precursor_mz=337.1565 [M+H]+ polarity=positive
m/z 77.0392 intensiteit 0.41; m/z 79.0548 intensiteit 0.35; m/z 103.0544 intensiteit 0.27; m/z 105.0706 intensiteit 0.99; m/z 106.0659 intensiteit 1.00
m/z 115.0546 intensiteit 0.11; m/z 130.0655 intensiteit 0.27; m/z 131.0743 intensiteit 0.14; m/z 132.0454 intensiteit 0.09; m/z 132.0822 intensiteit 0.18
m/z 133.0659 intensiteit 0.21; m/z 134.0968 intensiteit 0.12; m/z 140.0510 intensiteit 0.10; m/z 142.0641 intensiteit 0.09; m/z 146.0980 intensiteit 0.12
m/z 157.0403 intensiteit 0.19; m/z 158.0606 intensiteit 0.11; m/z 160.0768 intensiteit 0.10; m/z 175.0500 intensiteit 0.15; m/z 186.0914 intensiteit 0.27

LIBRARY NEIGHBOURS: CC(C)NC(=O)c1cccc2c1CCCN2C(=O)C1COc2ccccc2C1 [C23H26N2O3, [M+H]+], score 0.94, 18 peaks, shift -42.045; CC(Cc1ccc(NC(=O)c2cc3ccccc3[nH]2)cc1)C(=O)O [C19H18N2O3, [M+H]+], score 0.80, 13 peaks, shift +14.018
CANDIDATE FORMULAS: C9H23ClF2N6O3 (+1.2 ppm), C20H20N2O3 (+5.4 ppm), C15H20F4N2O2 (+9.3 ppm); 51 CHNOPSFCl formulas within 10 ppm
FORMULA: C20H20N2O3
DIAGNOSTIC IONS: 77.0392 = phenyl
GROUPS: amide, benzene ring
SMILES: C(N)(=O)c1cccc2c1CCCN2C(=O)C1COc2ccccc2C1
INSTRUMENT: Bruker timsTOF Pro 2
COLLISION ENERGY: 60 eV
CCS: 254.7
